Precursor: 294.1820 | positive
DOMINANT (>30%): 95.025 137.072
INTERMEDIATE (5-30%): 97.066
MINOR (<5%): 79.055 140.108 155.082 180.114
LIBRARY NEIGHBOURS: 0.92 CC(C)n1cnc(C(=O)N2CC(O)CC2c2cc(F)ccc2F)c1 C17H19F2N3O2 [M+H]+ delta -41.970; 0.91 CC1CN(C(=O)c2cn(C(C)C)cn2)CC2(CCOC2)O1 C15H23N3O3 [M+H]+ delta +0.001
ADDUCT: [M+H]+
CANDIDATE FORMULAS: C15H23N3O3 (+2.7 ppm), C13H28NO4P (-3.0 ppm), C14H28ClNO3 (-3.6 ppm), C15H23F4N (-6.6 ppm); 14 CHNOPSFCl formulas within 10 ppm
FORMULA: C15H23N3O3
SMILES: CC(C)n1cnc(C(=O)N2CCOC3(CCCOC3)C2)c1
INSTRUMENT: Bruker timsTOF Pro 2
COLLISION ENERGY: 40 eV
CCS: 168.3
